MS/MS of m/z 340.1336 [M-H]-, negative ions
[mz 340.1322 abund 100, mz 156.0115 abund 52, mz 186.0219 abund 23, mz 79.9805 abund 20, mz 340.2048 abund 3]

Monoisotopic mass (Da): 341.1409. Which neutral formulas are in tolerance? C15H23N3O4S (-0.1 ppm), C16H16FN7O (+2.5 ppm), C12H24FN3O5S (-3.5 ppm), C16H24FN3S2 (+3.8 ppm); 28 CHNOPSFCl formulas within 5 ppm. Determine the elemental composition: C15H23N3O4S. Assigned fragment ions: 79.9805 H2NO2S-. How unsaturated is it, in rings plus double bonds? 6. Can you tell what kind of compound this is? Benzenesulfonamides. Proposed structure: C(C)N1CCCC1CNC(=O)c1cc(S(N)(=O)=O)ccc1OC. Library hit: Levosulpiride. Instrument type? Orbitrap ID-X. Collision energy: NCE 20%.
